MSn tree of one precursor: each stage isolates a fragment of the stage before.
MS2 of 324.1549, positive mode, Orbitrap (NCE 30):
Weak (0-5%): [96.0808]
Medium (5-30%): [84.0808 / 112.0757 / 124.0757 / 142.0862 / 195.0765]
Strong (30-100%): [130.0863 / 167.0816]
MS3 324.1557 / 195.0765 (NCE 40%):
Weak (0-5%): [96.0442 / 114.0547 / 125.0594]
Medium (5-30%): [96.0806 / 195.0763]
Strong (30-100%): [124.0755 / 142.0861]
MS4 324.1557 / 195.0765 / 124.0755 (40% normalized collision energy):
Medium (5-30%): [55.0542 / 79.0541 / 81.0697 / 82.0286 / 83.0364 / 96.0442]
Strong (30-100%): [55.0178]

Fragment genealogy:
C15H22N3O5+, minus C6H11NO2 gives C9H11N2O3+, minus C2HNO2 gives C7H10NO+
Precursor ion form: [M+H]+
Q: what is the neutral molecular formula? C15H21N3O5
Give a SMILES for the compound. CC1(C(=O)O)CCN(C(=O)C2CCC3(CC2)NC(=O)NC3=O)C1
